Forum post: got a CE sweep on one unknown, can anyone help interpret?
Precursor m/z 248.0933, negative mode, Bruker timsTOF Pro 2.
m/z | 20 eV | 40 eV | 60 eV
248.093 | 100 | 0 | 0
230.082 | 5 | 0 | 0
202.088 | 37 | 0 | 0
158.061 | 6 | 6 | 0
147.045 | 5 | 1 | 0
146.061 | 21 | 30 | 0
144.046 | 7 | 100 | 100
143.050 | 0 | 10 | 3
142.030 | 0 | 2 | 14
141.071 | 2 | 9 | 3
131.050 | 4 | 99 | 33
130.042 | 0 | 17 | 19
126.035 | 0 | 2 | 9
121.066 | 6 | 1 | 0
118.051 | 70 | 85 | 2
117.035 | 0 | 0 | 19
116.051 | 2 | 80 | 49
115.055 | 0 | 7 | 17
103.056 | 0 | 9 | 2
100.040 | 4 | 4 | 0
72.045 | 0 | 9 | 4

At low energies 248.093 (C13H14NO4-) dominates the spectrum; 144.046 (C9H6NO-) does so at high energies.
adduct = [M-H]-
fragments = 202.088 C12H12NO2-; 146.061 C9H8NO-; 144.046 C9H6NO-; 143.050 C10H7O-; 131.050 C9H7O-; 130.042 C9H6O-; 118.051 C4H8NO3-; 117.035 C8H5O-
formula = C13H15NO4
smiles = CC(O)(CNC(=O)C1Cc2ccccc21)C(=O)O
